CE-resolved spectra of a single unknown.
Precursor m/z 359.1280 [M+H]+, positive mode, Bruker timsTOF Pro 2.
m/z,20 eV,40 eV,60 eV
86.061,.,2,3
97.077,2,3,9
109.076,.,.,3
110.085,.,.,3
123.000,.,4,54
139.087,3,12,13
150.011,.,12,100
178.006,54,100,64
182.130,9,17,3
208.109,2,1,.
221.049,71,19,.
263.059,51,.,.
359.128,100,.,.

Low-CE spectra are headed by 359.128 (C18H20ClN4O2+); high-CE spectra are headed by 150.011 (C8H5ClN+).
Formula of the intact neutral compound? C18H19ClN4O2
Which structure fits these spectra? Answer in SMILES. c1(C)[nH]nc(C)c1C1COCCN1C(=O)c1[nH]c2ccccc2c1Cl
